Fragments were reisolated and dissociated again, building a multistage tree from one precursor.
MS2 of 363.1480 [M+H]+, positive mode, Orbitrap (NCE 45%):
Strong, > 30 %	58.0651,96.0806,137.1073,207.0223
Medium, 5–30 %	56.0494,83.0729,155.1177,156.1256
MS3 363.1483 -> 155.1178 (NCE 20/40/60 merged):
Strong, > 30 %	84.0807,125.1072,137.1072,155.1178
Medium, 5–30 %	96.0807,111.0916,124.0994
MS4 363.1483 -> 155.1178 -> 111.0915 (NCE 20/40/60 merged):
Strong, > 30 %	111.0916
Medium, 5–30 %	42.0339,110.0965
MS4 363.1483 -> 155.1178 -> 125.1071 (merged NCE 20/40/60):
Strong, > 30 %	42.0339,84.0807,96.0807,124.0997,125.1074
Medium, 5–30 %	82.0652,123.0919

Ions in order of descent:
C17H23N4O3S+ -(C9H8N2O2S)-> C8H15N2O+ -(C2H4O)-> C6H11N2+
C17H23N4O3S+ -(C9H8N2O2S)-> C8H15N2O+ -(CH2O)-> C7H13N2+
{"formula": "C17H22N4O3S", "smiles": "CN1CCC2OCCN(S(=O)(=O)c3cnn(-c4ccccc4)c3)C2C1"}
